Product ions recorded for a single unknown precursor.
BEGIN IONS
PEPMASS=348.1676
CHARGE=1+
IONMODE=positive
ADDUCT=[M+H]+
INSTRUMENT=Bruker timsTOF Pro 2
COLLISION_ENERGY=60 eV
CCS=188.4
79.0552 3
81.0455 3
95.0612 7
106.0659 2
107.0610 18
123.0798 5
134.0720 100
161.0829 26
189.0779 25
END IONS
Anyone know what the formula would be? C16H21N5O4. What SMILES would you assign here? COC(=O)C(NC(=O)c1cc(=O)n(-c2nc(C)cc(C)n2)[nH]1)C(C)C.
